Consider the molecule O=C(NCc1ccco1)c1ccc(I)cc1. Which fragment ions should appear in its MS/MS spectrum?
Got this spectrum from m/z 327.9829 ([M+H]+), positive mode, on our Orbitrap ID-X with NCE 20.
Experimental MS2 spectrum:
81.0330 ... 56, 105.0695 ... 5, 230.9302 ... 100, 259.9568 ... 9
